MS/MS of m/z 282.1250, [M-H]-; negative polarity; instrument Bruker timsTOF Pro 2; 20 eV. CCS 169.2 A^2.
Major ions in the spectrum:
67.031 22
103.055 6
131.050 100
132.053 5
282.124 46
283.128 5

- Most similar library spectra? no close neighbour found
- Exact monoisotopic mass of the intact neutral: 283.1321
- Formula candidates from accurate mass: C16H17N3O2 (+0.7 ppm), C10H19F2N3O4 (-7.4 ppm), C8H22ClN7S (-8.2 ppm), C11H23FNO4P (-9.2 ppm), C12H23ClFNO3 (-9.8 ppm); 22 CHNOPSFCl formulas within 10 ppm
- So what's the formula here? C16H17N3O2
- Candidate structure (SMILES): CC(Cn1cccn1)NC(=O)C1=Cc2ccccc2OC1
